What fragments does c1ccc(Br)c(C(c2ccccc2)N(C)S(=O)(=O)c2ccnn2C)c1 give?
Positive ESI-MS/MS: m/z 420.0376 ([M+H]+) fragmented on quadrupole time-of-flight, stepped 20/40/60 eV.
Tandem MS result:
166.078/100  244.996/55  165.070/52  420.038/48
174.033/37  82.053/7  81.045/3  147.023/3
Collision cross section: 182.6
